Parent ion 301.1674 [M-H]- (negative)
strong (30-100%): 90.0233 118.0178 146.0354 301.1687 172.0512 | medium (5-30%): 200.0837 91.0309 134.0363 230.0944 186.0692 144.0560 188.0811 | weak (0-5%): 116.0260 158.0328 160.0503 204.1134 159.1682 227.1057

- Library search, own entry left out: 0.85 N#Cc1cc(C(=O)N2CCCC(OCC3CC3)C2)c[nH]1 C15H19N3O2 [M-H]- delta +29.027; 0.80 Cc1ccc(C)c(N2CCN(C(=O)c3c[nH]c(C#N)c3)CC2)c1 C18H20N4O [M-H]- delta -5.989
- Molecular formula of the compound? C16H22N4O2
- Please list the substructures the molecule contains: amide; tertiary amine; nitrile; morpholine
- Structure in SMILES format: CN1CCOC(CN(CC2CC2)C(=O)c2c[nH]c(C#N)c2)C1
- Which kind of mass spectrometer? Bruker timsTOF Pro 2
- Which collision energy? 40 eV
- Collision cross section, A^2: 179.6
